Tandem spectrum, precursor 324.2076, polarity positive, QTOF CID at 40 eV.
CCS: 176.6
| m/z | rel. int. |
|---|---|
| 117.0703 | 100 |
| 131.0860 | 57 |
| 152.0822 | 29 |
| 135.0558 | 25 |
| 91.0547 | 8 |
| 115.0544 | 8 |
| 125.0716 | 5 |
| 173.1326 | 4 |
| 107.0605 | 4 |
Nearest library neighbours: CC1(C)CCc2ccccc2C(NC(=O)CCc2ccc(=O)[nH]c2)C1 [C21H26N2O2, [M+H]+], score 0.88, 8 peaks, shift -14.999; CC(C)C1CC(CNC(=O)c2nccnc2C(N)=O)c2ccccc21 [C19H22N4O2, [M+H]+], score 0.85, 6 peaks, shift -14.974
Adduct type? [M+H]+
Formula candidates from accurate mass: C20H25N3O (+1.7 ppm), C12H29N5O3S (+3.8 ppm), C13H30N3O4P (+9.1 ppm); 16 CHNOPSFCl formulas within 10 ppm
Determine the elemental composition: C20H25N3O
Assign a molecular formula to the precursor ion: C20H26N3O+
Inferred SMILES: CC1(C)CCc2ccccc2C(NC(=O)CCc2cncnc2)C1
